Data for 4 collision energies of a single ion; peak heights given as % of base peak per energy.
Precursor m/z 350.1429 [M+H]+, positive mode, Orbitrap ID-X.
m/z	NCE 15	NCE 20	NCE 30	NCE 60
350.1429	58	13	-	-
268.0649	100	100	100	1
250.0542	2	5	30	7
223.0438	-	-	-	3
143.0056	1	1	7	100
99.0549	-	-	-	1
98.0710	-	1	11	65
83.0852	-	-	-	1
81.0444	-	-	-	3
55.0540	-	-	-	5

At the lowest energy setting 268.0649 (C12H12ClFN3O+) is the base peak; at the highest, 143.0056 (C7H5ClF+) is.
FRAGMENTS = 268.0649 C12H12ClFN3O+, 250.0542 C12H10ClFN3+, 143.0056 C7H5ClF+, 98.0710 C4H8N3+
FORMULA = C18H21ClFN3O
SMILES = C(C(=O)Nc1cc(C)nn1C1CCCCC1)c1ccc(F)c(Cl)c1
